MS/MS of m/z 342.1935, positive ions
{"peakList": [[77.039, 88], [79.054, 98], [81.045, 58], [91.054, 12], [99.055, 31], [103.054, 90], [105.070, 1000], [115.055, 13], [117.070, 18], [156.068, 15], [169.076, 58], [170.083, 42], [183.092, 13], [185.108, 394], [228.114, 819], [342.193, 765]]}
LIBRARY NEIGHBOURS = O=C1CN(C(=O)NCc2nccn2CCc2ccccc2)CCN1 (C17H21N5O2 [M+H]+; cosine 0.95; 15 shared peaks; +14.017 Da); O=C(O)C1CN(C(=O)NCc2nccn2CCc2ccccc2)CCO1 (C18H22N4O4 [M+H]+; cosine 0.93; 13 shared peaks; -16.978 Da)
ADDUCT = [M+H]+
FORMULA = C18H23N5O2
PRECURSOR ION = C18H24N5O2+
FRAGMENTS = 228.114 C13H14N3O+, 185.108 C12H13N2+, 169.076 C11H9N2+, 105.070 C8H9+, 103.054 C8H7+, 81.045 C4H5N2+, 79.054 C6H7+, 77.039 C6H5+
GROUPS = lactam; urea; benzene ring; imidazole
SMILES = O=C1CCN(C(=O)NCc2nccn2CCc2ccccc2)CCN1
INSTRUMENT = Bruker timsTOF Pro 2
COLLISION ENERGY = 20/40/60 eV combined
CCS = 176.4
